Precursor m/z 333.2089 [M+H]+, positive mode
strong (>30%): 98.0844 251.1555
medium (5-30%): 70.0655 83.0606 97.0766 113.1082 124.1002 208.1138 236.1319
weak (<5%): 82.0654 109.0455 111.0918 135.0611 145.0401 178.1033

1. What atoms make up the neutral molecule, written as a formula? C18H25FN4O
2. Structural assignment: CN1CCN(CC(O)Cc2ccc(F)cc2)CC1c1nccn1C
3. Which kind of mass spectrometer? Bruker timsTOF Pro 2
4. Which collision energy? 40 eV
5. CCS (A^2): 180.0
